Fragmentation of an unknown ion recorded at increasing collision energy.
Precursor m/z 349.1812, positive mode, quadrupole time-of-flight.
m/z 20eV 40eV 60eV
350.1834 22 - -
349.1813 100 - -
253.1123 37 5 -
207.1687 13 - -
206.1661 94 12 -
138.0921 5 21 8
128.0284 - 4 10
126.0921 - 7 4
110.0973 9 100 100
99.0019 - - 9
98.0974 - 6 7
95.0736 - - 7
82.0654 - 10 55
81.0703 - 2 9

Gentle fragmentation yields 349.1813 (C16H25N6OS+) as the main ion, while stronger fragmentation makes 110.0973 (C7H12N+) the main ion.
ADDUCT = [M+H]+
FRAGMENTS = 253.1123 C11H17N4OS+, 206.1661 C12H20N3+, 138.0921 C8H12NO+, 128.0284 C4H6N3S+, 110.0973 C7H12N+, 82.0654 C5H8N+
FORMULA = C16H24N6OS
SMILES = N(C(=O)CN1CCCCC1Cn1nc(C)cc1C)c1nnc(C)s1
NAME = 2-{2-[(3,5-dimethyl-1H-pyrazol-1-yl)methyl]piperidin-1-yl}-N-(5-methyl-1,3,4-thiadiazol-2-yl)acetamide
